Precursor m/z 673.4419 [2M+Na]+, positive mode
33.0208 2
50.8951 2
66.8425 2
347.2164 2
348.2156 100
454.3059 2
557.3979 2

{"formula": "C19H27N5", "instrument": "Bruker timsTOF Pro 2", "collision_energy": "40 eV", "ccs": "284.9"}
